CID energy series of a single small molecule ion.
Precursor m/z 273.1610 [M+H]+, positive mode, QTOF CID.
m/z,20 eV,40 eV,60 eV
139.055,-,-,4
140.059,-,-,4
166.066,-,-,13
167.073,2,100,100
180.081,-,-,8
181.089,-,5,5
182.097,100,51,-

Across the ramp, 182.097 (C13H12N+) is the base peak at the low end and 167.073 (C12H9N+) at the high end.
Dominant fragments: 182.097 C13H12N+, 167.073 C12H9N+, 166.066 C12H8N+. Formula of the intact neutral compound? C16H20N2O2. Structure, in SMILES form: Cc1ccc(C(NCC(O)CO)c2ccccn2)cc1.
